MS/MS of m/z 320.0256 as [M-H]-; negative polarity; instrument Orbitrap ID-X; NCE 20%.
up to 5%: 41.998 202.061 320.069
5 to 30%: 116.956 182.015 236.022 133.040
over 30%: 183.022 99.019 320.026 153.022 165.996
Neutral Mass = 321.0339
Precursor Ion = C14H11ClN3O2S-
Fragments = 236.022 C10H7ClN3O2-, 165.996 C7H4NO2S-, 153.022 C7H6ClN2-, 99.019 C3H3N2O2-, 41.998 CNO-
Diagnostic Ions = 41.998 = cyanate
Formula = C14H12ClN3O2S
Rdbe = 10
Groups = amide; benzene ring; thiophene; aryl chloride
Smiles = O=C(CNC(=O)c1cccs1)NN=Cc1cccc(Cl)c1
